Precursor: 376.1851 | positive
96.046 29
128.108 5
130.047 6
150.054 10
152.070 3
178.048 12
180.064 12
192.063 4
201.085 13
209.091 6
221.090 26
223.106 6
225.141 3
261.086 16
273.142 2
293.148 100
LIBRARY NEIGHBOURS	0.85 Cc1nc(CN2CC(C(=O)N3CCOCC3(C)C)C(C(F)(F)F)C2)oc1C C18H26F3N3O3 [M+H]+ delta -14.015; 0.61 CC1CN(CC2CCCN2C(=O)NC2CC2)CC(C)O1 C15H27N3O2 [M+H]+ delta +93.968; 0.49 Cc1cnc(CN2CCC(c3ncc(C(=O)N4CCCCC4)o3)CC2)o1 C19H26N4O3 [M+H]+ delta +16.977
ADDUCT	[M+H]+
FORMULA	C17H24F3N3O3
GROUPS	amide; tertiary amine; morpholine; pyrrolidine; trifluoromethyl
SMILES	Cc1cnc(CN2CC(C(=O)N3CCOCC3(C)C)C(C(F)(F)F)C2)o1
INSTRUMENT	Bruker timsTOF Pro 2
COLLISION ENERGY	40 eV
CCS	183.5
